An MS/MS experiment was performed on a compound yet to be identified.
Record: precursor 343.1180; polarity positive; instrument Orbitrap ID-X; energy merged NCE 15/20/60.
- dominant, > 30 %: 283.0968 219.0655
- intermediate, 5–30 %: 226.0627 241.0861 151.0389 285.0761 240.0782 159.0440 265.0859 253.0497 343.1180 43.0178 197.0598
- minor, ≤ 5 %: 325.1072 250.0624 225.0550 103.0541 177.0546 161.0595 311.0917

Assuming [M+H-H2O]+, what neutral mass results? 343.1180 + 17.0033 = 360.1213 Da.
Exam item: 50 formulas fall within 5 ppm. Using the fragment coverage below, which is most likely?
C12H20N6O5S -0.8 ppm, 83%
C19H20O7 +1.1 ppm, 100%
C17H22F2O4S +1.7 ppm, 79%
C14H21ClN4O5 +3.4 ppm, 92%
C13H21N4O6P +3.9 ppm, 95%
Consensus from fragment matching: C19H20O7 (+1.1 ppm error, RDBE 10).
Consistent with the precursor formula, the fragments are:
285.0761 C16H13O5+, loss of C3H6O
283.0968 C17H15O4+, loss of C2H4O2
265.0859 C17H13O3+, loss of C2H6O3
241.0861 C15H13O3+, loss of C4H6O3
240.0782 C15H12O3+, loss of C4H7O3
226.0627 C14H10O3+, loss of C5H9O3
219.0655 C12H11O4+, loss of C7H8O2
159.0440 C10H7O2+, loss of C9H12O4
151.0389 C8H7O3+, loss of C11H12O3
Substructures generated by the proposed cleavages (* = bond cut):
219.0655 *C=CC(O)C1(*)Oc2cc(C)cc(O)c2C1=O
151.0389 *Oc1cc(C)cc(O)c1C(*)=O
The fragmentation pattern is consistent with COC(=O)C1C(CC(C)=O)C=CC(O)C12Oc1cc(C)cc(O)c1C2=O, formula C19H20O7.
